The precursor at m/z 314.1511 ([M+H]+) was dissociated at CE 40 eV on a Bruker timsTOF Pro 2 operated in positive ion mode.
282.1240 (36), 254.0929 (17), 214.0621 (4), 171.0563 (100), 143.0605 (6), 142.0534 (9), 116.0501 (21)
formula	C17H19N3O3
precursor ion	C17H20N3O3+
fragments	282.1240 C16H16N3O2+; 254.0929 C14H12N3O2+; 214.0621 C11H8N3O2+; 171.0563 C10H7N2O+; 143.0605 C9H7N2+; 142.0534 C9H6N2+
smiles	COC(=O)c1cc(C(=O)NCC2CCC2)n(-c2ccccc2)n1
